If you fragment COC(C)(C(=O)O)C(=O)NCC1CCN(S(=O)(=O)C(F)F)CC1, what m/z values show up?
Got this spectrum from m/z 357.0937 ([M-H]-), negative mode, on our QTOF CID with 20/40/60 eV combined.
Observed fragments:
167.1194 <23%> <C9H15N2O-> / 183.1140 <8%> <C9H15N2O2-> / 199.1454 <100%> <C10H19N2O2-> / 229.1354 <4%> / 263.1079 <7%> <C10H19N2O4S->
